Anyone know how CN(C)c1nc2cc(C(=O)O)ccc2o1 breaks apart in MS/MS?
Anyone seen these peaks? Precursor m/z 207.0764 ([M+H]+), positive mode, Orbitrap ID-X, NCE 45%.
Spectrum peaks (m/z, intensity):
(65.038 106) (93.033 43) (120.044 47) (133.052 44) (148.063 204) (161.071 248) (163.026 72) (163.087 156) (164.034 264) (191.045 197) (192.053 986) (207.077 1000)
